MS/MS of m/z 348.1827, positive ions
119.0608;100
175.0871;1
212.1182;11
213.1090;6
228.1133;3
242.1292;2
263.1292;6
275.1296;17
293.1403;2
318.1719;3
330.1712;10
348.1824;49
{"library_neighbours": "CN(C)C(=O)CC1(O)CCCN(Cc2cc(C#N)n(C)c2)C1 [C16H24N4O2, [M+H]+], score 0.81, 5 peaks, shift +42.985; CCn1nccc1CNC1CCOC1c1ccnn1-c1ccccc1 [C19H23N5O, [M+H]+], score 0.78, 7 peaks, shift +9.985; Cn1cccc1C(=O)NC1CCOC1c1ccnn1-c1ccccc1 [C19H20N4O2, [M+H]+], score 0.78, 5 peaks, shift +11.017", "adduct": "[M+H]+", "formula": "C20H21N5O", "fragments": "330.1712 C20H20N5+; 275.1296 C17H15N4+; 263.1292 C16H15N4+; 212.1182 C13H14N3+; 119.0608 C7H7N2+", "rdbe": "13", "smiles": "Cn1cc(CNC2CCOC2c2nccn2-c2ccccc2)cc1C#N", "name": "1-methyl-4-({[(2S,3S)-2-(1-phenyl-1H-imidazol-2-yl)oxolan-3-yl]amino}methyl)-1H-pyrrole-2-carbonitrile", "instrument": "Bruker timsTOF Pro 2", "collision_energy": "20 eV", "ccs": "182.5"}
